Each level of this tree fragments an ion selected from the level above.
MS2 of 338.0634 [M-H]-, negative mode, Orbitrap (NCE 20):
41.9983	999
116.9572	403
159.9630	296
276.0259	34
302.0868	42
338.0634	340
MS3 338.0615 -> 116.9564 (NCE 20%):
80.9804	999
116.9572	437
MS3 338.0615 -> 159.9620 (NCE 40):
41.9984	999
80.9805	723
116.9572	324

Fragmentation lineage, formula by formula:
C16H17ClNO3S- -(C12H15NO3)-> C4H2ClS-
C16H17ClNO3S- -(C11H14O2)-> C5H3ClNOS-
Formula	C16H18ClNO3S
Smiles	Cc1ccc(C(CNC(=O)c2ccc(Cl)s2)OCCO)cc1
